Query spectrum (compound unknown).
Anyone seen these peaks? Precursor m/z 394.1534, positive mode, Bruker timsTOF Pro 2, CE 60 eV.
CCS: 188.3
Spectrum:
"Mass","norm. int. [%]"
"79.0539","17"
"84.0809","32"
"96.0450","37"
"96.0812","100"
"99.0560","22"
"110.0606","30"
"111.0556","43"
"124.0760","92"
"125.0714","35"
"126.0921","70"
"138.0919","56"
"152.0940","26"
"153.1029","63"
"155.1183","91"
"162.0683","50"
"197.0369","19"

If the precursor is [M+H]+, then M = 394.1534 - 1.0073 = 393.1461 Da.
The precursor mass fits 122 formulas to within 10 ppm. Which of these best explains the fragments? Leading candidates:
C14H21F2N5O6 +0.3 ppm, 100%
C19H24ClN3O4 +1.5 ppm, 100%
C18H24N3O5P +1.9 ppm, 100%
C17H23N5O4S -2.4 ppm, 100%
The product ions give C19H24ClN3O4 and C14H21F2N5O6 the same support; formula: C19H24ClN3O4 (+1.5 ppm, RDBE 9).
Annotated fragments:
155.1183 C8H15N2O+, loss of C11H10ClNO3
153.1029 C8H13N2O+, loss of C11H12ClNO3
126.0921 C7H12NO+, loss of C12H13ClN2O3
124.0760 C7H10NO+, loss of C12H15ClN2O3
96.0812 C6H10N+, loss of C13H15ClN2O4
Substructure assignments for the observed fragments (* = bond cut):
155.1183 *N1CCCC2C(=O)N(C)CC21
153.1029 *N1CCCC2C(=O)N(C)CC21
126.0921 *CCC1C(=O)N(C)CC1*
124.0760 *CCC1C(=O)N(C)CC1*
Verdict: CN1CC2C(CCCN2C(=O)NCCc2cc(Cl)c3c(c2)OCCO3)C1=O (formula C19H24ClN3O4).
